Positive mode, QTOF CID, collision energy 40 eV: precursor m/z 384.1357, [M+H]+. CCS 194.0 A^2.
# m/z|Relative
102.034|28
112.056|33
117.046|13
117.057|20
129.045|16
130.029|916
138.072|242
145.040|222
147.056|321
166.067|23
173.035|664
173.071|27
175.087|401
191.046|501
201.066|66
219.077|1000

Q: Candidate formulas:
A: C14H23ClF5NO3 (-0.6 ppm), C20H18FN3O4 (+0.8 ppm), C8H18F5N9OS (+2.4 ppm), C11H25F3N3O4PS (+7.5 ppm), C16H22FN5OS2 (+9.0 ppm); 120 CHNOPSFCl formulas within 10 ppm
Q: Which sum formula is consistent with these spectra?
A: C20H18FN3O4
Q: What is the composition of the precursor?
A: C20H19FN3O4+
Q: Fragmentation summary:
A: 201.066 C11H9N2O2+; 173.035 C9H5N2O2+; 147.056 C8H7N2O+; 138.072 C8H9FN+; 130.029 C8H4NO+
Q: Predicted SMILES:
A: CCn1nc(C(=O)OC(C)C(=O)Nc2ccccc2F)c2ccccc2c1=O
